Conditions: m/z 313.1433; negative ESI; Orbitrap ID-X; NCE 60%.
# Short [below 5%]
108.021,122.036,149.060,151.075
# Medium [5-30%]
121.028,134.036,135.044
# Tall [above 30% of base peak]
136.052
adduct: [M-H]-
neutral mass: 314.1518
candidate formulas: C12H19FN6O3 (+1.0 ppm), C9H24Cl2N8 (+1.5 ppm), C19H22O4 (-3.9 ppm); 18 CHNOPSFCl formulas within 5 ppm
formula: C19H22O4
groups: carboxylic acid, methoxy, benzene ring
smiles: COc1ccc(CCC(=O)O)cc1OCCCc1ccccc1
